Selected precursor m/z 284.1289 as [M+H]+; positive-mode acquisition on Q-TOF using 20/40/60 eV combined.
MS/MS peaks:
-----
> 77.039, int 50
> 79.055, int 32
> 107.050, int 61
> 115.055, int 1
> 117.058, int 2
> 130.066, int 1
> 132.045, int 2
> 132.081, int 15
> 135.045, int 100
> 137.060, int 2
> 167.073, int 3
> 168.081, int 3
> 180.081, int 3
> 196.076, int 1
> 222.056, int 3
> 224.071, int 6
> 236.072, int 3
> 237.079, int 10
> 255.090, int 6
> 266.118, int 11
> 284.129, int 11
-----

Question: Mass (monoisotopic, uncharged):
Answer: 283.1208
Question: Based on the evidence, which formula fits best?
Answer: C17H17NO3
Question: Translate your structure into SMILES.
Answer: O=C(c1ccoc1C1CC1)N1c2ccccc2CC1CO
